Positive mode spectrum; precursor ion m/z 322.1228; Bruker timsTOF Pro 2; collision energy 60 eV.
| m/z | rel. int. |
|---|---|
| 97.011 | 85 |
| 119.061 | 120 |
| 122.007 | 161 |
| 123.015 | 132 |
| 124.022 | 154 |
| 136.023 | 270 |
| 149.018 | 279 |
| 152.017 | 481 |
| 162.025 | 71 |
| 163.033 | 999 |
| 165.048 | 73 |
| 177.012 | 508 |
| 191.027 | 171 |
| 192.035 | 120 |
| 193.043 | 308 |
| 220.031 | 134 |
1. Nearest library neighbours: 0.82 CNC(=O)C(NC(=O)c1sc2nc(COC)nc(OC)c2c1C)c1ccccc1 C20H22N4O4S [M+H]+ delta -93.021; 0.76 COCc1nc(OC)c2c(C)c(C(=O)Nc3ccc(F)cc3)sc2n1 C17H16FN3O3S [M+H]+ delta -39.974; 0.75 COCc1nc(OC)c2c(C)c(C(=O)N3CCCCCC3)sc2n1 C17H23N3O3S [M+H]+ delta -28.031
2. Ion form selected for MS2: [M+H]+
3. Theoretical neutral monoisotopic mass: 321.1147
4. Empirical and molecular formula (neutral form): C15H19N3O3S
5. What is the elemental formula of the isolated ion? C15H20N3O3S+
6. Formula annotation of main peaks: 220.031 C10H8N2O2S+; 193.043 C9H9N2OS+; 192.035 C9H8N2OS+; 191.027 C9H7N2OS+; 177.012 C8H5N2OS+; 165.048 C8H9N2S+; 163.033 C8H7N2S+; 149.018 C7H5N2S+
7. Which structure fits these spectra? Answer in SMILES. COCc1nc(OC)c2c(C)c(C(=O)N3CCCC3)sc2n1
8. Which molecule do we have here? 1-[4-methoxy-2-(methoxymethyl)-5-methylthieno[2,3-d]pyrimidine-6-carbonyl]pyrrolidine
